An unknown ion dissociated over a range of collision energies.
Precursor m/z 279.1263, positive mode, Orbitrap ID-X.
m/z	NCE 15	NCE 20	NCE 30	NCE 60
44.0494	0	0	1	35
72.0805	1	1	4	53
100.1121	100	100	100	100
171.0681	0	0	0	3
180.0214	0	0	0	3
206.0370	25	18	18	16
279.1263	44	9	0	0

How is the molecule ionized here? [M+H]+
Predicted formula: C15H19ClN2O
Any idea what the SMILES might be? CCN(CC)CCOc1ccc(Cl)c2cccnc12
